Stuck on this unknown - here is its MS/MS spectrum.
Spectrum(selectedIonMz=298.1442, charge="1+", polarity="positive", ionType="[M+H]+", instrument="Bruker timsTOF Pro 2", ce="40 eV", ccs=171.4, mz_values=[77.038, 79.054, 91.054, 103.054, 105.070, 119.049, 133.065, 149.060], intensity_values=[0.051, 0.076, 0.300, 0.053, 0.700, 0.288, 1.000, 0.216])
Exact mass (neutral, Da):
297.1365
Suggest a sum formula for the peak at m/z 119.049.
C8H7O+
If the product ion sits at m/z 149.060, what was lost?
C9H11NO
Notable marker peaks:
91.054 = benzyl/tropylium, 77.038 = phenyl
Q: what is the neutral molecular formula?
C18H19NO3
Top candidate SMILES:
Cc1ccc(C(=O)NCCc2ccc3c(c2)OCO3)cc1C
